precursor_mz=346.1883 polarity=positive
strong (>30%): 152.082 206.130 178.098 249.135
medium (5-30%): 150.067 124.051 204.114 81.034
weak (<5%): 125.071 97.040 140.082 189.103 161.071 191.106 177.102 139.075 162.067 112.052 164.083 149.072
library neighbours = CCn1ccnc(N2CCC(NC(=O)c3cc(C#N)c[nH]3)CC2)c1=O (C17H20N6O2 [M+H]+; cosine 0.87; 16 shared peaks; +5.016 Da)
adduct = [M+H]+
neutral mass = 345.1801
candidate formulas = C17H23N5O3 (+2.7 ppm), C17H23F4N3 (-5.2 ppm), C22H23N3O (-8.9 ppm); 37 CHNOPSFCl formulas within 10 ppm
formula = C17H23N5O3
fragments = 249.135 C12H17N4O2+; 206.130 C11H16N3O+; 178.098 C9H12N3O+; 152.082 C7H10N3O+; 150.067 C7H8N3O+
groups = urea, piperidine, furan
name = 1-[1-(4-ethyl-3-oxo-3,4-dihydropyrazin-2-yl)piperidin-4-yl]-3-[(furan-3-yl)methyl]urea
smiles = CCn1ccnc(N2CCC(NC(=O)NCc3ccoc3)CC2)c1=O
instrument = Bruker timsTOF Pro 2
collision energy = 40 eV
ccs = 182.4
